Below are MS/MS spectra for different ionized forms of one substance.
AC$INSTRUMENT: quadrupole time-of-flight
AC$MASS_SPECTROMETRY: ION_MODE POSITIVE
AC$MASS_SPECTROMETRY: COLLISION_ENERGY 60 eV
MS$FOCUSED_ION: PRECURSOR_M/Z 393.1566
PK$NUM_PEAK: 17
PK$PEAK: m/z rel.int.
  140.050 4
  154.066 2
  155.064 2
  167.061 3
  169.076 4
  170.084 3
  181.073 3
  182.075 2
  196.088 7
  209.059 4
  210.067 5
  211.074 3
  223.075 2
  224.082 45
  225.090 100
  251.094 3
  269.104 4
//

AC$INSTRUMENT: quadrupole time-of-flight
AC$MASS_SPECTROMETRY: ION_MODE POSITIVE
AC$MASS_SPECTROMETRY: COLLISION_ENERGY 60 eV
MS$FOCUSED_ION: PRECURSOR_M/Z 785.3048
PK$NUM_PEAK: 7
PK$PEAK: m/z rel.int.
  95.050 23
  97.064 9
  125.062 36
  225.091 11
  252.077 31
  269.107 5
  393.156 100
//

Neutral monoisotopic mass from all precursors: 392.1493 from 393.1566 as [M+H]+; 392.1488 from 785.3048 as [2M+H]+.
1. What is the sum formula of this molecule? C21H20N4O4
2. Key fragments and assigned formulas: from the [M+H]+ precursor, 269.104 C14H13N4O2+, 251.094 C14H11N4O+, 224.082 C13H10N3O+, 210.067 C12H8N3O+, 196.088 C12H10N3+
3. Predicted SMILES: COCC(NC(=O)c1cccc(-c2c[nH]c3nc(=O)n(C)c-3c2)c1)c1ccco1
